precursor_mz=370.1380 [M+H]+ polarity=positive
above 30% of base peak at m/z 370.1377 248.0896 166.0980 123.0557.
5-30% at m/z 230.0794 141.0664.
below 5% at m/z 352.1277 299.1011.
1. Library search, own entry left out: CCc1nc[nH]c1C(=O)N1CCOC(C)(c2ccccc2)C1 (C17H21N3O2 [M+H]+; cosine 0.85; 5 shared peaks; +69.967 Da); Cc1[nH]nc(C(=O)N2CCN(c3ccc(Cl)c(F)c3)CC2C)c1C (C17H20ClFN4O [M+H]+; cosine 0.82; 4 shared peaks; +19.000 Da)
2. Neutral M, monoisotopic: 369.1300
3. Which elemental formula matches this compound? C17H18F3N3O3
4. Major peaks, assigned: 248.0896 C11H13F3NO2+; 166.0980 C8H12N3O+; 123.0557 C6H7N2O+
5. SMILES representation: CCc1nc[nH]c1C(=O)N1CCOC(c2cccc(OC(F)(F)F)c2)C1
6. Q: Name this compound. 4-(4-ethyl-1H-imidazole-5-carbonyl)-2-[3-(trifluoromethoxy)phenyl]morpholine
7. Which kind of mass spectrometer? Bruker timsTOF Pro 2
8. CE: 20 eV
9. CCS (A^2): 181.5
